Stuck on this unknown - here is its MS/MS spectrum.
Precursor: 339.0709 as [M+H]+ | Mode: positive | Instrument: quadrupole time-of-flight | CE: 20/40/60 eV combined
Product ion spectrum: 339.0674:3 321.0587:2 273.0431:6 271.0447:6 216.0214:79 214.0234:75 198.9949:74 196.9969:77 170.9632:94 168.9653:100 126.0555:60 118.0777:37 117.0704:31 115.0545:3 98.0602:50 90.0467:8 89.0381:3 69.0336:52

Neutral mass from [M+H]+: 339.0709 - 1.0073 = 338.0636 Da.
Allowing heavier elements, C15H19BrN2O2 fits at +1.9 ppm (RDBE 7).
Main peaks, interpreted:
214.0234 C9H13BrN+, loss of C6H7NO2
196.9969 C9H10Br+, loss of C6H10N2O2
168.9653 C7H6Br+, loss of C8H14N2O2
126.0555 C6H8NO2+, loss of C9H12BrN
69.0336 C4H5O+, loss of C11H15BrN2O
Possible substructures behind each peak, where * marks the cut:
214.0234 *NC(C)Cc1ccc(Br)cc1
196.9969 *C(C)Cc1ccc(Br)cc1
168.9653 *Cc1ccc(Br)cc1
126.0555 *C(=O)CNC(=O)C1CC1
So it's CC(Cc1ccc(Br)cc1)NC(=O)CNC(=O)C1CC1, which fits C15H19BrN2O2.
